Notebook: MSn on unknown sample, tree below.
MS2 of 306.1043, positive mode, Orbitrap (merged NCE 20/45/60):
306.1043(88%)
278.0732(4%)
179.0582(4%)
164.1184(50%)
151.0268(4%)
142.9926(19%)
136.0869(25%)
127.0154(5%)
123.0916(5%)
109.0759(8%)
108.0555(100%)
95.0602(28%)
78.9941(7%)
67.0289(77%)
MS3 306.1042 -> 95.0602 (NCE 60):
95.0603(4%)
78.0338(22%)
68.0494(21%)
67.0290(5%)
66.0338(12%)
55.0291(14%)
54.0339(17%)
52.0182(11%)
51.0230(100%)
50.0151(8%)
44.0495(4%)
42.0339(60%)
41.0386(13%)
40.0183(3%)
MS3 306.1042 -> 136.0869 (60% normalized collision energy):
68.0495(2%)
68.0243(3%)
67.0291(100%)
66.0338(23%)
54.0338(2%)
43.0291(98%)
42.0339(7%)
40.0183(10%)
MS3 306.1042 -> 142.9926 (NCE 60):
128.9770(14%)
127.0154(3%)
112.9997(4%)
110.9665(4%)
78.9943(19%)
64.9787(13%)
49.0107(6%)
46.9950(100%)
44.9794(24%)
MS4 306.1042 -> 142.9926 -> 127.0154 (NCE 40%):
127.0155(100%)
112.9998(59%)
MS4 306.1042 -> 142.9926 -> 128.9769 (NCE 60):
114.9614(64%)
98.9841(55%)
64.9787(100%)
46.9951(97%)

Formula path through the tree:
C11H21N3O3PS+ -(C6H14NO3PS)-> C5H7N2+
C11H21N3O3PS+ -(C4H11O3PS)-> C7H10N3+
C11H21N3O3PS+ -(C9H13N3)-> C2H8O3PS+ -(CH2)-> CH6O3PS+
adduct	[M+H]+
formula	C11H20N3O3PS
class	Organic acids and derivatives > Organic thiophosphoric acids and derivatives > Thiophosphoric acid esters
smiles	CCN(CC)c1nc(C)cc(OP(=S)(OC)OC)n1
name	Pirimiphos-methyl
